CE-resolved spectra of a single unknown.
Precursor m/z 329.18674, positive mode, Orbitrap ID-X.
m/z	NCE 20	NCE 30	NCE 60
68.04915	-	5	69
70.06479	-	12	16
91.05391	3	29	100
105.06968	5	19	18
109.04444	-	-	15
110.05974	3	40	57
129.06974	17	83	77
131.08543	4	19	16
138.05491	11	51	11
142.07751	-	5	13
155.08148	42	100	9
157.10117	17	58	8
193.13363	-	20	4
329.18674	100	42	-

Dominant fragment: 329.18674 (C19H25N2O3+) at low energy, 91.05391 (C7H7+) at high energy.
Adduct	[M+H]+
Fragments	193.13363 C11H17N2O+; 157.10117 C12H13+; 155.08148 C7H11N2O2+; 142.07751 C11H10+; 138.05491 C7H8NO2+; 131.08543 C10H11+; 129.06974 C10H9+; 110.05974 C6H8NO+
Formula	C19H24N2O3
Smiles	Cc1noc(C)c1CC(=O)NCC1(c2ccccc2)CCOCC1
